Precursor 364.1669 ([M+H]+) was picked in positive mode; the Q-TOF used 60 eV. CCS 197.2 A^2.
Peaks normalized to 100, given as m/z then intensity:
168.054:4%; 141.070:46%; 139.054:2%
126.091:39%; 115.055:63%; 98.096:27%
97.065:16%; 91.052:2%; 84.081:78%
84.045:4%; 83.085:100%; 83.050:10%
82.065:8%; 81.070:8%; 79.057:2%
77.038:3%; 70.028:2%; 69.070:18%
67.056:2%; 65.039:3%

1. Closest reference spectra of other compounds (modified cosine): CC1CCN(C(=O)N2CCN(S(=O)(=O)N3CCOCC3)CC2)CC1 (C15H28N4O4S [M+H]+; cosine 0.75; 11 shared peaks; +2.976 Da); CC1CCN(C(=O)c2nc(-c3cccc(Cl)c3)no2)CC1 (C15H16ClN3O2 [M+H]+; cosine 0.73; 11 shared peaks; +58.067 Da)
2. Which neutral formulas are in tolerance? C11H22FN9O2S (-1.4 ppm), C21H21N3O3 (+3.7 ppm), C9H21F4N9S (+5.4 ppm); 65 CHNOPSFCl formulas within 10 ppm
3. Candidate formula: C21H21N3O3
4. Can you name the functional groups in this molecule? amide, benzene ring, piperidine
5. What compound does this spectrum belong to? 4-methyl-1-[3-(3-phenoxyphenyl)-1,2,4-oxadiazole-5-carbonyl]piperidine
6. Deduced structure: CC1CCN(C(=O)c2nc(-c3cccc(Oc4ccccc4)c3)no2)CC1
